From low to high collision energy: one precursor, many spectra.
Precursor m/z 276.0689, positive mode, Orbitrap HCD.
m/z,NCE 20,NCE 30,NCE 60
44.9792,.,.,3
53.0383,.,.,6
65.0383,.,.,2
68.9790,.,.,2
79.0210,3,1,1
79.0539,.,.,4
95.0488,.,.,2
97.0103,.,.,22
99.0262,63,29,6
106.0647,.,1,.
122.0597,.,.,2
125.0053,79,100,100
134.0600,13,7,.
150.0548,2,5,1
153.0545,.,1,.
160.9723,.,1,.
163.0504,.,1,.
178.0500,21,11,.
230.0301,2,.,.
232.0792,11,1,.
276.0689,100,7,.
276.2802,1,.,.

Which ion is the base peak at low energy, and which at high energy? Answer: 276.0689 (C14H14NO3S+) and 125.0053 (C6H5OS+), respectively.
PRECURSOR_TYPE: [M+H]+
For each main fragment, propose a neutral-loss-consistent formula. 232.0792 C13H14NOS+, 178.0500 C9H8NO3+, 134.0600 C8H8NO+, 125.0053 C6H5OS+, 99.0262 C5H7S+, 97.0103 C5H5S+
Top-ranked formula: C14H13NO3S
Tentative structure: Cc1cc(NC(=O)c2cscc2C)ccc1C(=O)O
